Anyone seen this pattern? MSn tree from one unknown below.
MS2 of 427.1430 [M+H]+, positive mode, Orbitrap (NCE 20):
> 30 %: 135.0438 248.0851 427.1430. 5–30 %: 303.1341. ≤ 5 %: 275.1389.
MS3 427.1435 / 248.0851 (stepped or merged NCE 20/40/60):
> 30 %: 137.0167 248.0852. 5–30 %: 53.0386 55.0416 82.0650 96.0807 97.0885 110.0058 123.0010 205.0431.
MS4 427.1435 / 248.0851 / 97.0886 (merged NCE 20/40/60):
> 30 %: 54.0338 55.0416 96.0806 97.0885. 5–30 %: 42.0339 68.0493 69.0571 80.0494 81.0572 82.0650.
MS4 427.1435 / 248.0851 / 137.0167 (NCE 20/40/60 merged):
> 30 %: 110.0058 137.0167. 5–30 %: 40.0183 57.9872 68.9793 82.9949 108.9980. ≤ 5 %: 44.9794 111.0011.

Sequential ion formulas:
C21H23N4O4S+, minus C9H9NO3 gives C12H14N3OS+, minus C6H3N2OS gives C6H11N+
C21H23N4O4S+, minus C9H9NO3 gives C12H14N3OS+, minus C6H9NO gives C6H5N2S+
Question: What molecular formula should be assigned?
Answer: C21H22N4O4S
Question: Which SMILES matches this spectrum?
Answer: O=C(CN1CCC(c2nc(-c3cccs3)no2)CC1)NCc1ccc2c(c1)OCO2
